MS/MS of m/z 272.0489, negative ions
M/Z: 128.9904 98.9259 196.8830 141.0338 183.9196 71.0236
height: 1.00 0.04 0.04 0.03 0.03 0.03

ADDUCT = [M-H]-
FORMULA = C12H13ClFNO3
FRAGMENTS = 128.9904 C6H3ClF-
RDBE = 6
GROUPS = carboxylic acid, amide, benzene ring, aryl fluoride, aryl chloride
SMILES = CC(NC(=O)c1ccc(F)c(Cl)c1)C(C)C(=O)O
NAME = 3-[(3-chloro-4-fluorophenyl)formamido]-2-methylbutanoic acid
INSTRUMENT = Bruker timsTOF Pro 2
COLLISION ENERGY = 60 eV
CCS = 172.1
